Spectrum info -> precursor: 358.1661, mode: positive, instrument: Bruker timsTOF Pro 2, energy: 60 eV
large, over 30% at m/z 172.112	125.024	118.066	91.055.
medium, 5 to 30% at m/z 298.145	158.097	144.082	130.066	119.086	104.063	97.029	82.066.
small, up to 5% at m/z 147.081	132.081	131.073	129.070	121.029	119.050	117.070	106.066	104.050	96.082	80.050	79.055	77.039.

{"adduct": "[M+H]+", "candidate_formulas": "C18H28FNOS2 (-2.3 ppm), C20H23NO5 (+3.4 ppm), C14H32NO3PS2 (+7.6 ppm), C13H28NO8P (+10.0 ppm); 54 CHNOPSFCl formulas within 10 ppm", "formula": "C20H23NO5", "fragments": "298.145 C18H20NO3+; 172.112 C12H14N+; 144.082 C10H10N+; 125.024 C6H5O3+; 118.066 C8H8N+; 104.063 C8H8+; 91.055 C7H7+; 82.066 C5H8N+", "groups": "carboxylic acid; amide; methoxy; benzene ring; piperidine; furan", "smiles": "O=C(O)c1ccoc1CC1CCN(C(=O)C(OC)c2ccccc2)CC1"}
